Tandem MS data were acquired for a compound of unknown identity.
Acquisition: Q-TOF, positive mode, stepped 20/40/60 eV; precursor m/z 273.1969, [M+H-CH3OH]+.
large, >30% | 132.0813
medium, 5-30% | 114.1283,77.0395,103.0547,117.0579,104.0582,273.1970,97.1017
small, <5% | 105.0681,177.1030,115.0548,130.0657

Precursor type [M+H-CH3OH]+; M(neutral) = 273.1969 + 31.0189 = 304.2158 Da.
Filtering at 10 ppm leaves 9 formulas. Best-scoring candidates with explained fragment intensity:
C15H29FN2O3 -1.3 ppm, 15%
C18H28N2O2 +2.5 ppm, 87%
C16H33O3P -2.9 ppm, 3%
C11H25FN8O +7.6 ppm, 15%
C15H32N2O2S -8.6 ppm, 11%
Of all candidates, C18H28N2O2 explains the product ions best (+2.5 ppm, RDBE 6).
Consistent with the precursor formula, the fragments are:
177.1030 C10H13N2O+, loss of C7H12
132.0813 C9H10N+, loss of C8H15NO
117.0579 C8H7N+, loss of C9H18NO
114.1283 C7H16N+, loss of C10H9NO
103.0547 C8H7+, loss of C9H18N2O
97.1017 C7H13+, loss of C10H12N2O
77.0395 C6H5+, loss of C11H20N2O; phenyl
Final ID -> COC(C)c1cccc(NCC(=O)NC2CCCCC2C)c1 | C18H28N2O2
